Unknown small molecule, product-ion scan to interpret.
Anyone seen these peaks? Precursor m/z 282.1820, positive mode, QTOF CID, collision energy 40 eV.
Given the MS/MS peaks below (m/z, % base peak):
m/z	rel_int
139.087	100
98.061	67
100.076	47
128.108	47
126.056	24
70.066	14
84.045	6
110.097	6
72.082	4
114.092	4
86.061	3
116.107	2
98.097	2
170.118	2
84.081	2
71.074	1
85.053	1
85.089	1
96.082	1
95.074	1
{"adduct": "[M+H]+", "neutral_mass": "281.1739", "precursor_ion": "C14H24N3O3+", "fragments": "139.087 C7H11N2O+; 128.108 C7H14NO+; 126.056 C6H8NO2+; 100.076 C5H10NO+; 98.061 C5H8NO+", "diagnostic_ions": "100.076 = methylene-morpholinium", "formula": "C14H23N3O3", "rdbe": "5", "groups": "amide, aniline nitrogen, morpholine", "smiles": "Cc1noc(C)c1N(C)CC(=O)N1CC(C)OC(C)C1", "name": "2-[(3,5-dimethyl-1,2-oxazol-4-yl)(methyl)amino]-1-(2,6-dimethylmorpholin-4-yl)ethan-1-one"}
